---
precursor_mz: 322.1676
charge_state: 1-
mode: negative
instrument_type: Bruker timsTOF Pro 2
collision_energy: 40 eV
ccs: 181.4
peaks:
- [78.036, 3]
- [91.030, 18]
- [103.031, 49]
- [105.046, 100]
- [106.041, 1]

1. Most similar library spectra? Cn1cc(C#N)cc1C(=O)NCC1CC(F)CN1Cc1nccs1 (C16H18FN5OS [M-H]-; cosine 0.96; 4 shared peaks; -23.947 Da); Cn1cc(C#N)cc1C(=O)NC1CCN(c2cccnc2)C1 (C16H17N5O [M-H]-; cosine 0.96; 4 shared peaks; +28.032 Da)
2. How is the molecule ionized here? [M-H]-
3. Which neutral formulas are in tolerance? C18H21N5O (+0.8 ppm), C10H22F5N5O (+1.3 ppm), C12H23F2N5O3 (-6.2 ppm), C12H26ClN5O3 (+7.6 ppm), C11H26N5O4P (+8.2 ppm); 23 CHNOPSFCl formulas within 10 ppm
4. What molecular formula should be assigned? C18H21N5O
5. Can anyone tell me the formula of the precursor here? C18H20N5O-
6. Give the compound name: 4-cyano-1-methyl-N-{[(2R,3S)-1-methyl-2-(pyridin-3-yl)pyrrolidin-3-yl]methyl}-1H-pyrrole-2-carboxamide
7. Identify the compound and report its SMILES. CN1CCC(CNC(=O)c2cc(C#N)cn2C)C1c1cccnc1
